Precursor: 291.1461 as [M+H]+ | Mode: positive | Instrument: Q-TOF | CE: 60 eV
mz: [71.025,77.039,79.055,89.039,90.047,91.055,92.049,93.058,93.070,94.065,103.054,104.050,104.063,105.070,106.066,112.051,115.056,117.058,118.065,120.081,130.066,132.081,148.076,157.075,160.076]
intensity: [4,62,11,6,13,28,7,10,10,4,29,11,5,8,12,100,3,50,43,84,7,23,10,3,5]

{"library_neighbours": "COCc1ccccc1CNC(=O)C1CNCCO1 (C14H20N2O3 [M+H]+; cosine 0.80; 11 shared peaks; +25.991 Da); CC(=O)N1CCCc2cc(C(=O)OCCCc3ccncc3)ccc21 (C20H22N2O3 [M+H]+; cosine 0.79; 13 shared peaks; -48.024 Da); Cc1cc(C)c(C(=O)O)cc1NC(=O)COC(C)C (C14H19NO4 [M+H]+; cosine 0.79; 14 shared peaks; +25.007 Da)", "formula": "C14H18N4O3", "name": "N-(2-methoxyethyl)-2-(4-methyl-5-oxo-4,5-dihydro-1H-1,2,4-triazol-1-yl)-N-phenylacetamide", "smiles": "COCCN(C(=O)Cn1ncn(C)c1=O)c1ccccc1"}
